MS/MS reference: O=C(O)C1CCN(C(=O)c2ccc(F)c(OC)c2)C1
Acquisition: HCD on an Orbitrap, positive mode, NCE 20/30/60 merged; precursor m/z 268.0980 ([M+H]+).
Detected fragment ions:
HIGH [30-100%] | 153.034 [C8H6FO2+]
MID [5-30%] | 95.049, 98.060 [C5H8NO+], 110.016 [C6H3FO+], 113.039 [C6H6FO+], 143.050, 268.098 [C13H15FNO4+]
